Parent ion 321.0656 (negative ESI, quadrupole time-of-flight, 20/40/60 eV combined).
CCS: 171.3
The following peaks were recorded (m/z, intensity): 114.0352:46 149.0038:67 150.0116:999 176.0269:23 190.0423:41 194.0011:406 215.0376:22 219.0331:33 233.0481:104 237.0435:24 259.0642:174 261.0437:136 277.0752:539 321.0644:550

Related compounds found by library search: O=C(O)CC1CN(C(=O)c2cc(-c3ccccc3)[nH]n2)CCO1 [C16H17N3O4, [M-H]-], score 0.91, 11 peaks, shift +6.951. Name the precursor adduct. [M-H]-. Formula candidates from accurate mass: C15H15ClN2O4 (+2.6 ppm), C7H20Cl2N6O2S (-5.2 ppm), C14H10N8S (-6.3 ppm), C16H13F3N2S (-7.1 ppm), C10H17F3O6S (+9.6 ppm); 88 CHNOPSFCl formulas within 10 ppm. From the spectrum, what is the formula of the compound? C15H15ClN2O4. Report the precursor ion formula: C15H14ClN2O4-. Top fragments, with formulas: 277.0752 C14H14ClN2O2-, 259.0642 C14H12ClN2O-, 150.0116 C8H5ClN-. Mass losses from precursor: CO2 (carbon dioxide) to 277.0752. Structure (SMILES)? O=C(O)CC1CN(C(=O)c2cc3cc(Cl)ccc3[nH]2)CCO1.
